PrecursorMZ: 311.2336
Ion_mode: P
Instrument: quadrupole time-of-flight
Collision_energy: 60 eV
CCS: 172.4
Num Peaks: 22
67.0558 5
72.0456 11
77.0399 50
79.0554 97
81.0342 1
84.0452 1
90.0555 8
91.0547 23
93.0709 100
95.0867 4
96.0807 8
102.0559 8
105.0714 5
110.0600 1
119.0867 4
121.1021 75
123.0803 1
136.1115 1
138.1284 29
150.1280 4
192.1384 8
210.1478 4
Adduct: [M+H]+
Formula: C17H30N2O3
Smiles: NC1CC2CCCC(C1)C2NC(=O)CCOC1CCOCC1
